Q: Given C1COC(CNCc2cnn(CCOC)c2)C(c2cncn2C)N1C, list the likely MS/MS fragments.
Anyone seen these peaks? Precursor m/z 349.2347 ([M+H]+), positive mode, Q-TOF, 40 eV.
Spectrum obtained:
abundant, >30% | 139.087 [C7H11N2O+] 168.114 [C8H14N3O+]
less abundant, 5-30% | 83.061 [C4H7N2+] 112.076 [C6H10NO+] 125.071 [C6H9N2O+] 100.077 [C5H10NO+] 81.045 [C4H5N2+]
low abundance, <5% | 182.130 [C9H16N3O+]
CCS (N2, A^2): 174.1
